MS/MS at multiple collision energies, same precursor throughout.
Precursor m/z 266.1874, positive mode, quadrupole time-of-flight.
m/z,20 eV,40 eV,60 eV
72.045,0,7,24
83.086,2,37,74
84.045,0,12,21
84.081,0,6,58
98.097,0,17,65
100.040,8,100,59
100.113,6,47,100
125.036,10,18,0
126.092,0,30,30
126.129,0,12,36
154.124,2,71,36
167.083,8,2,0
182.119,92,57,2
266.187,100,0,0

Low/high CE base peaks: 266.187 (C14H24N3O2+) / 100.113 (C6H14N+).
By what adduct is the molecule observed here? [M+H]+. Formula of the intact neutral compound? C14H23N3O2. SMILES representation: CC(C)c1noc(CCC(=O)N2CCC(C)(C)C2)n1.
